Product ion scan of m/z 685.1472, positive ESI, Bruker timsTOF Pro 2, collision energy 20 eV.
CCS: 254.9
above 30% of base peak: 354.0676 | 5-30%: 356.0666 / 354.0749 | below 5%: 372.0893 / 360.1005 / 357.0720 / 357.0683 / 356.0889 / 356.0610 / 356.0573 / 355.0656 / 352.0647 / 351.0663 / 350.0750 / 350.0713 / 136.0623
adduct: [2M+Na]+
formula: C16H14FN3O2S
precursor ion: C32H28F2N6NaO4S2+
rdbe: 11
